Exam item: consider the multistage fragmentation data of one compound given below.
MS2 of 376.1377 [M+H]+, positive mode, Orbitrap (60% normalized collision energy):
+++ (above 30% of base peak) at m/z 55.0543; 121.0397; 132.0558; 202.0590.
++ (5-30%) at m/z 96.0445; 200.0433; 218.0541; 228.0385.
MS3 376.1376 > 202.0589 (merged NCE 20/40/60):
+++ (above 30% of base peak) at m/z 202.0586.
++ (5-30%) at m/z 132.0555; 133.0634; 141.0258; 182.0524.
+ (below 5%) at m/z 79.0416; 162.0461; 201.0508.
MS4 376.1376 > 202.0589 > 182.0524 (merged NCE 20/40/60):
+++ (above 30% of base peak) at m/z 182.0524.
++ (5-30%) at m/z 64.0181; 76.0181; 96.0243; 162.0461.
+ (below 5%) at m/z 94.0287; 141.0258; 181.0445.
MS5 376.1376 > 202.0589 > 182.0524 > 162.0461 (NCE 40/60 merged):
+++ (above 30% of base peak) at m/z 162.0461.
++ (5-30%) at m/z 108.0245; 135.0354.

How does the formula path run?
C18H17F3N5O+ -(C10H10N2O)-> C8H7F3N3+ -(FH)-> C8H6F2N3+ -(FH)-> C8H5FN3+
Question: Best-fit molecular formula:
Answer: C18H16F3N5O
Question: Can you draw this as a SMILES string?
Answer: Cn1c(C(F)(F)F)nc2cncc(C(=O)N(CC3CC3)c3cccnc3)c21
Question: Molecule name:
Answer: N-(cyclopropylmethyl)-1-methyl-N-(pyridin-3-yl)-2-(trifluoromethyl)-1H-imidazo[4,5-c]pyridine-7-carboxamide
